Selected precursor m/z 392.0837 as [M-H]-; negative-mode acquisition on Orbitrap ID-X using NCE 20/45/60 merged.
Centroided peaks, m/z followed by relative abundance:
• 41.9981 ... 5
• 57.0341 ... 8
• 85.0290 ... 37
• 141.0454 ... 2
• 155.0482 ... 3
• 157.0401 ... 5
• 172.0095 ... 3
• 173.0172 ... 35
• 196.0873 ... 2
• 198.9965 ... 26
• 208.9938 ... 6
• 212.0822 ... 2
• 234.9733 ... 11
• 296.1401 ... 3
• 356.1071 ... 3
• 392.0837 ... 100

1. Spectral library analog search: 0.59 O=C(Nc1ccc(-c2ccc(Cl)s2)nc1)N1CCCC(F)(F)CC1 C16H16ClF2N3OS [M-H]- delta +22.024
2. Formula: C18H20ClN3O3S
3. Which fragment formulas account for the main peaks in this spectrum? 198.9965 C10H3N2OS-, 173.0172 C9H5N2S-, 85.0290 C4H5O2-
4. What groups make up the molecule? urea, pyridine, morpholine, thiophene, aryl chloride
5. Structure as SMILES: CC1CN(C(=O)Nc2cccnc2-c2ccc(Cl)s2)CC2(CCOC2)O1
